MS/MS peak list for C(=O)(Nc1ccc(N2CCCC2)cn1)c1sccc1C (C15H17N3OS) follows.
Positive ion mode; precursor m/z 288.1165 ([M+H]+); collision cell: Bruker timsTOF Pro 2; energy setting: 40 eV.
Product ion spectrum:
- Dominant (30-100%): 125.006; 147.092
- Intermediate (5-30%): 119.063; 120.081; 130.066; 132.069; 162.103; 190.098; 270.107
- Minor (0-5%): 97.011; 105.045; 121.078
